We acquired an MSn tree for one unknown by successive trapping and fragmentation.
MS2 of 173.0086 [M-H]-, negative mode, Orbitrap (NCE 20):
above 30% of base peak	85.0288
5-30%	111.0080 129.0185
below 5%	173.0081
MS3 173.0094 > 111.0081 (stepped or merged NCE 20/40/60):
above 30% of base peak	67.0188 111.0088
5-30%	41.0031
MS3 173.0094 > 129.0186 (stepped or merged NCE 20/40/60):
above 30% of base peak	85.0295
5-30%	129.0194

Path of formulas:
C6H5O6- -(CH2O3)-> C5H3O3-
C6H5O6- -(CO2)-> C5H5O4-
Formula	C6H6O6
Smiles	O=C(O)C=C(CC(=O)O)C(=O)O
Name	cis-Aconitic acid
Reported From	Oryza sativa, Homo sapiens, Aconitum japonicum and 1 more
